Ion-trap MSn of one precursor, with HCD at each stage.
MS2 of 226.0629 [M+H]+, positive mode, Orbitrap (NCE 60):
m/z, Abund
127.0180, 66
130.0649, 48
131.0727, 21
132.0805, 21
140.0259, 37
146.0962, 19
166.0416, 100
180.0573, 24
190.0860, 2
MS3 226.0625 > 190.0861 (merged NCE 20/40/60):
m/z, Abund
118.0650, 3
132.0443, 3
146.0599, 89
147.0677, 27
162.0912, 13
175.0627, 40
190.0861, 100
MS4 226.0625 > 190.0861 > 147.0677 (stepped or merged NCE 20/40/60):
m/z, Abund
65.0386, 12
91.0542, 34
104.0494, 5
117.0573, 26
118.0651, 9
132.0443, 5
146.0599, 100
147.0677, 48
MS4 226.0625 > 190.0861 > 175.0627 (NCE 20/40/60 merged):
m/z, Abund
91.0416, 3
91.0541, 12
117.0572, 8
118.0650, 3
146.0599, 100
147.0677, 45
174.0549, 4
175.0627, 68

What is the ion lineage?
C11H13ClNO2+ -(ClH)-> C11H12NO2+ -(C2H3O)-> C9H9NO+
C11H13ClNO2+ -(ClH)-> C11H12NO2+ -(CH3)-> C10H9NO2+
FORMULA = C11H12ClNO2
SMILES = n1ccc(C2C(C(=O)O)C2(C)C)c(Cl)c1
